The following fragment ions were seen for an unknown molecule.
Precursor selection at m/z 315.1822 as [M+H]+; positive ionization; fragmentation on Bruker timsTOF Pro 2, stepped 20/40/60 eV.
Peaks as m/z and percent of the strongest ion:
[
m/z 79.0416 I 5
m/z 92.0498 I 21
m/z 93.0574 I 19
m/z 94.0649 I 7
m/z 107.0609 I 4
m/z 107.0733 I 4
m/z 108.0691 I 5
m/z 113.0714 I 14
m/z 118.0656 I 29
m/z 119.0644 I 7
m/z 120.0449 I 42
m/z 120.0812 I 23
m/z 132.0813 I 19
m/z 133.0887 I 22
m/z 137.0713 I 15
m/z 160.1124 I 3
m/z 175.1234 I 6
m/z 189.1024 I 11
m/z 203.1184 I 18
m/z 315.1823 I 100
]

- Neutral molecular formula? C17H22N4O2
- Deduced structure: CCn1cc(OC2CCCC2NC(=O)c2ccncc2C)cn1
